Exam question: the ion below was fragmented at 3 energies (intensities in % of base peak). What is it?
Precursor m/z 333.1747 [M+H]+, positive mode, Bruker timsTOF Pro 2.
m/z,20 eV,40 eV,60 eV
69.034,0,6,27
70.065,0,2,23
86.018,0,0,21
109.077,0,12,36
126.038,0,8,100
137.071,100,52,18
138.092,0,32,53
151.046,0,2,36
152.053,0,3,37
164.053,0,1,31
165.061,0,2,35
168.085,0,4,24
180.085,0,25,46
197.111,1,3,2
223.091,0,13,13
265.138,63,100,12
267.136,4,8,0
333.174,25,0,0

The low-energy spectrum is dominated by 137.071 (C7H9N2O+), the high-energy spectrum by 126.038 (C6H8NS+).
{"fragments": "265.138 C14H21N2OS+, 223.091 C11H15N2OS+, 180.085 C10H14NS+, 168.085 C9H14NS+, 165.061 C9H11NS+, 164.053 C9H10NS+, 152.053 C8H10NS+, 151.046 C8H9NS+", "formula": "C17H24N4OS", "smiles": "Cc1nc(C2CCCN(C(=O)CCCn3cccn3)C2)sc1C"}
